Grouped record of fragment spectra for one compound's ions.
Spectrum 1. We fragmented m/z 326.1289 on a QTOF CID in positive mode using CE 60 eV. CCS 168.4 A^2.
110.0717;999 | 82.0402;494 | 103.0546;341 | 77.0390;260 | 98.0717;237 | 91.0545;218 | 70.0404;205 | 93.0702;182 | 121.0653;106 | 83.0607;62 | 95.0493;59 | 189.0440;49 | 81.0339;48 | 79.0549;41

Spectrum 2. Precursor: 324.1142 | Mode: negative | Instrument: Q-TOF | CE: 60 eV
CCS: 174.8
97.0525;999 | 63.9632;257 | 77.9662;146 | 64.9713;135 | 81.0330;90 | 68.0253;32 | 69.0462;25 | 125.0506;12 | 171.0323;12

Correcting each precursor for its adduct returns 325.1216 from 326.1289 as [M+H]+; 325.1215 from 324.1142 as [M-H]-.
Q: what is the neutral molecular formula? C13H19N5O3S. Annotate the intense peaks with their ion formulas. from the [M+H]+ precursor, 110.0717 C5H8N3+; 103.0546 C8H7+; 98.0717 C4H8N3+; 82.0402 C3H4N3+; 77.0390 C6H5+. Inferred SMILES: CCn1cnnc1CNS(=O)(=O)N1CCCC1c1ccco1.
